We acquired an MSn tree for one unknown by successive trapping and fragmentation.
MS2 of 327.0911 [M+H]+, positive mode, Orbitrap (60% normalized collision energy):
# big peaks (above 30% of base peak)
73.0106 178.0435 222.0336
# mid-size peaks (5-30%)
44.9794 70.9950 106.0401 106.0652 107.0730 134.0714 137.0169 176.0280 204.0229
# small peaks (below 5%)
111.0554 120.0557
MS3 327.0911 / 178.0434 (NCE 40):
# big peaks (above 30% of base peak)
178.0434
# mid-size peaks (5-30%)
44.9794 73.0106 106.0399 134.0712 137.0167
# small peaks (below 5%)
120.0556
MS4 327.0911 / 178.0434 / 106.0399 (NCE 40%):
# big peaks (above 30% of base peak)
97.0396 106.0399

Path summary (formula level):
C16H15N4O2S+, minus C8H7NO2 gives C8H8N3S+
Formula: C16H14N4O2S
Smiles: Cc1nc(-c2ncccn2)sc1C(=O)OC(C)c1ccncc1
